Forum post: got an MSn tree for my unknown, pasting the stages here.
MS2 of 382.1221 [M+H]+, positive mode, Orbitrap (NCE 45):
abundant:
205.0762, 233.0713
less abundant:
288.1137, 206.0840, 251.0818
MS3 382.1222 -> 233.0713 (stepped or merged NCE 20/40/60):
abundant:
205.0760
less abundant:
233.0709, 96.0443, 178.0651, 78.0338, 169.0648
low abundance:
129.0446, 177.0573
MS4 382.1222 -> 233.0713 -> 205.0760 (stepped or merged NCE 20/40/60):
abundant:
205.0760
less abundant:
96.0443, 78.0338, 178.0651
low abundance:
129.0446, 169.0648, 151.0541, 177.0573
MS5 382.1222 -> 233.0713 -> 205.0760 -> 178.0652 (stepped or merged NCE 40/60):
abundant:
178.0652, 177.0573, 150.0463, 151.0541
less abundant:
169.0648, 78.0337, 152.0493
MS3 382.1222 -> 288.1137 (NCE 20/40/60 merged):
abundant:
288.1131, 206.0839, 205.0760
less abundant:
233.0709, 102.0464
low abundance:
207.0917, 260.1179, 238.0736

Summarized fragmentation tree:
C20H20N3O3S+ -(C5H11NO2S)-> C15H9N2O+ -(CO)-> C14H9N2+ -(CHN)-> C13H8N+
C20H20N3O3S+ -(C2H6O2S)-> C18H14N3O+
Q: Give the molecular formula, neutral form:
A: C20H19N3O3S
Q: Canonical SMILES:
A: CSCCC(NC(=O)c1cc(-c2ccccn2)nc2ccccc12)C(=O)O
